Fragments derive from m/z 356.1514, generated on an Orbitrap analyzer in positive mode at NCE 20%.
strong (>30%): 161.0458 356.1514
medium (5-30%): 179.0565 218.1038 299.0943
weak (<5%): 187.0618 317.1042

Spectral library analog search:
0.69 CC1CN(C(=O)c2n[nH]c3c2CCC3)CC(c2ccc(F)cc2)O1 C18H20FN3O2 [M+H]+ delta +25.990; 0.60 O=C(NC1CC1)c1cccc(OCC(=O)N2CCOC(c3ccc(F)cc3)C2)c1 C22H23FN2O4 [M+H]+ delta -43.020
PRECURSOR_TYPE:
[M+H]+
Top-ranked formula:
C18H18FN5O2
Molecule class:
Macrolactams
SMILES:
CC1CNC(=O)c2cnn3ccc(nc23)NC(C)c2cc(F)ccc2O1
Structure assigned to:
Repotrectinib
